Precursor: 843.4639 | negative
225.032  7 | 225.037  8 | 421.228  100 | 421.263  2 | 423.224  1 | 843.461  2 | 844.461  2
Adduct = [2M-H]-
Neutral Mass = 422.2352
Formula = C21H34N4O3S
Instrument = Bruker timsTOF Pro 2
Collision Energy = 20/40/60 eV combined
Ccs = 289.7
